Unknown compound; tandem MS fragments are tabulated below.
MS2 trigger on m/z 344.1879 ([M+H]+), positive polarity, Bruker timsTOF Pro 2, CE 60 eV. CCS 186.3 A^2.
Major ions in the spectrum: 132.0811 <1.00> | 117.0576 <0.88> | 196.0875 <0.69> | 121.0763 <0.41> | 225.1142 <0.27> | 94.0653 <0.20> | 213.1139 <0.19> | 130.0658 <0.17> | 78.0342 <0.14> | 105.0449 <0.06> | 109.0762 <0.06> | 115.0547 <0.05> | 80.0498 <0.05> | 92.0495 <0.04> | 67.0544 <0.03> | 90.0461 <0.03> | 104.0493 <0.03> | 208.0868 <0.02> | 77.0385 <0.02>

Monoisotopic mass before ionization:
343.1797
Ion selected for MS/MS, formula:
C21H22N5+
List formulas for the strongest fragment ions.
225.1142 C13H13N4+, 213.1139 C12H13N4+, 196.0875 C12H10N3+, 132.0811 C9H10N+, 130.0658 C9H8N+, 121.0763 C7H9N2+, 117.0576 C8H7N+, 94.0653 C6H8N+
Which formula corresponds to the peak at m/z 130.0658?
C9H8N+
Name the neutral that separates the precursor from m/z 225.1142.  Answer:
C8H9N
MolecularFormula:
C21H21N5
Note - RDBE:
14
Moieties:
aniline nitrogen; pyridine; pyrimidine
SMILES:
c1ccc(-c2nc3c(c(NCC4CCc5cccnc54)n2)CCC3)nc1
